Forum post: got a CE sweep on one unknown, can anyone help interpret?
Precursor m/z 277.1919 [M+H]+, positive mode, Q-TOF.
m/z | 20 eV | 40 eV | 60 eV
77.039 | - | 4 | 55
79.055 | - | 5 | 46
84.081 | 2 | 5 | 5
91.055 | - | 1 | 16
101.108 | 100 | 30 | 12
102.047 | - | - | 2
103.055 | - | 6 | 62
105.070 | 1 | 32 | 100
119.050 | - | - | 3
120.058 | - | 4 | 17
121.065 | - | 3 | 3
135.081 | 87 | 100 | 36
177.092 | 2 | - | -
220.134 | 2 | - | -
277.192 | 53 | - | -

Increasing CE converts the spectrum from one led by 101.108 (C5H13N2+) to one led by 105.070 (C8H9+).
1. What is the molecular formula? C16H24N2O2
2. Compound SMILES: COc1ccccc1C(C)CC(=O)N1CCNCC1C
